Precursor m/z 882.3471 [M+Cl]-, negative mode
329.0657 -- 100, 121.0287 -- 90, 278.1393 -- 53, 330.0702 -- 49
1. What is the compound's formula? C46H57NO14
2. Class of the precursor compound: Prenol lipids
3. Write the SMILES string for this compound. CCCCCC(=O)NC(c1ccccc1)C(O)C(=O)OC1CC2(O)C(OC(=O)c3ccccc3)C3C4(OC(C)=O)COC4CC(O)C3(C)C(=O)C(OC(C)=O)C(=C1C)C2(C)C
4. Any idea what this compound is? Taxol C
5. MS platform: Orbitrap ID-X
6. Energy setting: NCE 20
